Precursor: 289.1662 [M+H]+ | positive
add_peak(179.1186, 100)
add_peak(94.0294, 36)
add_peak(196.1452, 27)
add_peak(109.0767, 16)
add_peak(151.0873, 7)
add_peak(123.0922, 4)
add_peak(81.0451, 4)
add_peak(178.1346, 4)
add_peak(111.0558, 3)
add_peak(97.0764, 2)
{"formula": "C15H20N4O2", "fragments": "196.1452 C10H18N3O+; 179.1186 C10H15N2O+; 151.0873 C8H11N2O+; 109.0767 C6H9N2+; 94.0294 C5H4NO+", "groups": "amide, pyrazole", "smiles": "O=C(NC1CCCOC1c1cnn(CC)c1)c1cc[nH]c1", "instrument": "Bruker timsTOF Pro 2", "collision_energy": "20/40/60 eV combined", "ccs": "167.7"}
